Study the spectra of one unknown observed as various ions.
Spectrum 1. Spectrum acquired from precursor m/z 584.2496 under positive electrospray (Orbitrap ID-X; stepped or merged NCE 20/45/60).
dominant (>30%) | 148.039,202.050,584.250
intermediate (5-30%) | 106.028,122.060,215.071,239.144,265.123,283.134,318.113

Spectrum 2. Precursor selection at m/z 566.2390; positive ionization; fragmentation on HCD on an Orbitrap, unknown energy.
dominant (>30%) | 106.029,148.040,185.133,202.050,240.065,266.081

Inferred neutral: 583.2423 from 584.2496 as [M+H]+; 583.2423 from 566.2390 as [M+H-H2O]+
So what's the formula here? C31H37NO10. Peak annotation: from the [M+H-H2O]+ precursor, 266.081 C16H12NO3+, 240.065 C14H10NO3+, 202.050 C11H8NO3+. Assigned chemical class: Steroids and steroid derivatives / Hydroxysteroids. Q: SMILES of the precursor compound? CC(=O)OCC1(C)C(OC(C)=O)CCC2(C)C1CC(OC(C)=O)C1(C)Oc3cc(-c4cccnc4)oc(=O)c3C(O)C21. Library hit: Pyripyropene A.
